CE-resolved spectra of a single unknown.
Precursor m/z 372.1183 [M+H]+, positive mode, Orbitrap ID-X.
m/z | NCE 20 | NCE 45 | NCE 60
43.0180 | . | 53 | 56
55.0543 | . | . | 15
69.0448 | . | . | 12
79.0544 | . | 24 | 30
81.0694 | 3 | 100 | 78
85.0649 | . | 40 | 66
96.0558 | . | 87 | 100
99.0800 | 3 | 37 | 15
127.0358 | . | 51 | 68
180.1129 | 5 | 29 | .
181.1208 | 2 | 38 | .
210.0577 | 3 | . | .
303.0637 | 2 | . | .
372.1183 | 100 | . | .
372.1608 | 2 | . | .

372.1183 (C16H20F2N3O3S+) is most intense at low collision energy but is overtaken by 96.0558 (C4H6N3+) at high collision energy.
fragments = 181.1208 C9H15N3O+, 180.1129 C9H14N3O+, 127.0358 C7H5F2+, 99.0800 C6H11O+, 96.0558 C4H6N3+, 85.0649 C5H9O+, 81.0694 C6H9+, 79.0544 C6H7+
formula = C16H19F2N3O3S
smiles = C1(Cn2cc(NS(=O)(=O)Cc3cc(F)ccc3F)cn2)CCCCO1
